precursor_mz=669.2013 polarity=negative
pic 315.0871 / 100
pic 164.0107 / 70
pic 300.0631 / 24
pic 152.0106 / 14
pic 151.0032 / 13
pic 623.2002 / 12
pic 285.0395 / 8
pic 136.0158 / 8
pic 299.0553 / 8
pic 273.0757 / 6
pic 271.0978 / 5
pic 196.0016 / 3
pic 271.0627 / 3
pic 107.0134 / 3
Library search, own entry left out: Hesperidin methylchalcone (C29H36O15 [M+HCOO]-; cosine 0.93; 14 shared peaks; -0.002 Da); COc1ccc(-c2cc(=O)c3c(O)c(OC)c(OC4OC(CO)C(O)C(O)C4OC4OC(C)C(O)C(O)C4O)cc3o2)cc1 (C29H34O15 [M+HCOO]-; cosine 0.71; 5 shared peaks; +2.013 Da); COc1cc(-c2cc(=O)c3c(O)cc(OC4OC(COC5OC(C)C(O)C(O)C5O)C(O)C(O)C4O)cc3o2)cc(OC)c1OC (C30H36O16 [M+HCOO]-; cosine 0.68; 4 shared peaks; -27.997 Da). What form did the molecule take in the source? [M+HCOO]-. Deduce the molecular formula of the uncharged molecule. C29H36O15. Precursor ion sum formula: C30H37O17-. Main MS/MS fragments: 315.0871 C17H15O6-, 300.0631 C16H12O6-, 299.0553 C16H11O6-, 285.0395 C15H9O6-, 164.0107 C8H4O4-, 152.0106 C7H4O4-, 151.0032 C7H3O4-, 136.0158 C7H4O3-. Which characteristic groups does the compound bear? ketone; phenol; alcohol; methoxy; glycoside; benzene ring. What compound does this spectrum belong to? Methyl hesperidin. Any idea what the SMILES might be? COc1ccc(C2CC(=O)c3c(O)cc(OC4OC(COC5OC(C)C(O)C(O)C5O)C(O)C(O)C4O)cc3O2)cc1OC. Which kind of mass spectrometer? Orbitrap ID-X. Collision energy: NCE 15/20/60 merged.
